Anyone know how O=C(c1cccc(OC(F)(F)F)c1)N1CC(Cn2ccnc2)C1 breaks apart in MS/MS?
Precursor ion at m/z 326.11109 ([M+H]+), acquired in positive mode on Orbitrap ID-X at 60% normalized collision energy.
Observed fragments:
s [30-100%]:
189.01570 [C8H4F3O2+]
m [5-30%]:
69.04434 [C3H5N2+]	81.04432 [C4H5N2+]	109.07564 [C6H9N2+]	113.03930	121.07563 [C7H9N2+]	123.03486	179.03121
w [0-5%]:
95.02903	106.05213 [C6H6N2+]	119.06001 [C7H7N2+]	139.08621
